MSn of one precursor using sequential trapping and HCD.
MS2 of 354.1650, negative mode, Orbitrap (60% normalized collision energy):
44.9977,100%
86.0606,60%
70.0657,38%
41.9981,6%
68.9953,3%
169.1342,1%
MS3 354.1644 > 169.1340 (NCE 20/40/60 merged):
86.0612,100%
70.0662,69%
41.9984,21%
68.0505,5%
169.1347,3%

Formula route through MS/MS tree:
C14H23F3N3O4- -(C5H6F3NO3)-> C9H17N2O-
Precursor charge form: [M+HCOO]-. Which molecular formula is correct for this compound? C13H22F3N3O2. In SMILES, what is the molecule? CC(C)C(=O)N1CCCN(C(=O)NC(C)C(F)(F)F)CC1. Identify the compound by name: 4-(2-methylpropanoyl)-N-(1,1,1-trifluoropropan-2-yl)-1,4-diazepane-1-carboxamide.
